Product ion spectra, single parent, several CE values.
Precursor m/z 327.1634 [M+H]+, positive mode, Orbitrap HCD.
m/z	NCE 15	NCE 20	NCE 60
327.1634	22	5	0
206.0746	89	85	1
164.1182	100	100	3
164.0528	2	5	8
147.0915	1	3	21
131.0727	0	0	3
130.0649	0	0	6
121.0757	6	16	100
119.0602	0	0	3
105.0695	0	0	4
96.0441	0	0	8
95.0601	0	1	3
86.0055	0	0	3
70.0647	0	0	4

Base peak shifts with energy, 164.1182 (C9H14N3+) first, then 121.0757 (C7H9N2+) at the top of the ramp.
{"fragments": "206.0746 C10H12N3S+; 164.1182 C9H14N3+; 147.0915 C9H11N2+; 121.0757 C7H9N2+", "formula": "C18H22N4S", "smiles": "Cc1ccc(NC(=S)N2CCN(c3ccccn3)CC2)c(C)c1"}
